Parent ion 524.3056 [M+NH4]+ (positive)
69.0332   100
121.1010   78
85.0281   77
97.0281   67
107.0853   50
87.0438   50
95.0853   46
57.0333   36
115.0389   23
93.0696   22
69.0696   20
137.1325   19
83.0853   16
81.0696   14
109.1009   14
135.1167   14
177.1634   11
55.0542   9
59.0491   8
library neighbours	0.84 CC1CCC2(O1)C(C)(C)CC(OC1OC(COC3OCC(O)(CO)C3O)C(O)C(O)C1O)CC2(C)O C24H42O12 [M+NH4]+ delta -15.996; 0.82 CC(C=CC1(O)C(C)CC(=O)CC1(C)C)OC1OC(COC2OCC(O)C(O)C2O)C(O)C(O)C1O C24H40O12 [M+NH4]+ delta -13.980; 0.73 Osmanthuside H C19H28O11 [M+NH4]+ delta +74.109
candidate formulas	C20H40FN8O2PS (+0.2 ppm), C24H42O11 (-1.9 ppm), C26H44F2O3S2 (+3.5 ppm), C25H38N4O7 (-4.5 ppm); 100 CHNOPSFCl formulas within 5 ppm
formula	C24H42O11
fragments	121.1010 C9H13+, 85.0281 C4H5O2+, 69.0332 C4H5O+
class	Lipids and lipid-like molecules > Prenol lipids > Terpene glycosides
groups	alcohol; glycoside
smiles	CC(O)C=CC1C(C)CC(OC2OC(COC3OCC(O)(CO)C3O)C(O)C(O)C2O)CC1(C)C
instrument	Orbitrap ID-X
collision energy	60% (normalized)
